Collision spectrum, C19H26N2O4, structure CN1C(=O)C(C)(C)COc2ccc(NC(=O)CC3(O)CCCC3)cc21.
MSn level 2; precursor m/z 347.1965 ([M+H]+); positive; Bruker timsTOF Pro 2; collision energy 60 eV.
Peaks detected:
{"mass": [79.056, 80.051, 81.071, 95.037, 104.051, 109.054, 109.066, 122.061, 132.069, 135.056, 136.064, 146.059, 148.064, 149.072, 161.035, 162.043, 163.050, 173.072, 185.072, 205.098],
 "relInt": [13, 17, 35, 18, 14, 14, 13, 20, 21, 100, 98, 14, 11, 21, 87, 69, 42, 17, 36, 12],
 "label": ["C6H7+", "C5H6N+", "C6H9+", "C5H5NO+", "C7H6N+", "C6H7NO+", "C7H9O+", "C7H8NO+", "C8H8N2+", "C7H7N2O+", "C7H8N2O+", "C9H8NO+", "C8H8N2O+", "C8H9N2O+", "C8H5N2O2+", "C8H6N2O2+", "C8H7N2O2+", "C10H9N2O+", "C11H9N2O+", "C11H13N2O2+"]}
Ion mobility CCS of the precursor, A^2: 197.0
